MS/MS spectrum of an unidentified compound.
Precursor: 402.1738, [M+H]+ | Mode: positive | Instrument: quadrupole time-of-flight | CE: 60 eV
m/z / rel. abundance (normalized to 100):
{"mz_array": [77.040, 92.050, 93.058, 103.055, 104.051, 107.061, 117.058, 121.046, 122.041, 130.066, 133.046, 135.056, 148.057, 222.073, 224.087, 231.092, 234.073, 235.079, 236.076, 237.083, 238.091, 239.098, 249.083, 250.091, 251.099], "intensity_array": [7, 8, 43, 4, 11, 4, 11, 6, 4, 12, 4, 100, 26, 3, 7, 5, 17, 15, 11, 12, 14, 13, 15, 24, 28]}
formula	C23H20FN5O
smiles	O=C(NCc1cccnc1)NCc1cn(-c2ccccc2)nc1-c1ccc(F)cc1
